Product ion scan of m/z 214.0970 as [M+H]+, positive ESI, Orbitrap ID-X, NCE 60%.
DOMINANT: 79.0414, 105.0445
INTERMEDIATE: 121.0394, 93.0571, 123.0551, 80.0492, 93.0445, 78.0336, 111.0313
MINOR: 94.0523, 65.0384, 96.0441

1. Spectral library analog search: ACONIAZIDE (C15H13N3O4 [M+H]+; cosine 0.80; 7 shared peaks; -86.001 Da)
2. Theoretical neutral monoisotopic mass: 213.0902
3. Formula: C12H11N3O
4. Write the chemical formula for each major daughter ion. 121.0394 C6H5N2O+, 105.0445 C6H5N2+, 79.0414 C5H5N+
5. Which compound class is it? Pyridinecarboxylic acids and derivatives
6. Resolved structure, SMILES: O=C(NNc1ccccc1)c1ccncc1
